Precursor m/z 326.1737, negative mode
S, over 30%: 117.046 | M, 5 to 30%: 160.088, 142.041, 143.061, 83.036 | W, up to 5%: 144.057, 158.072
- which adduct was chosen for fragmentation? [M-H]-
- Monoisotopic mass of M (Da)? 327.1808
- Suggest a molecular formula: C16H21N7O
- Main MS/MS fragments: 160.088 C9H10N3-; 143.061 C9H7N2-; 117.046 C7H5N2-
- Enter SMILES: CC(NC(=O)Cn1cnc(N)n1)c1nc2ccccc2n1C(C)C
- Instrument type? Bruker timsTOF Pro 2
- Energy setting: 60 eV
- CCS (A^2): 182.1
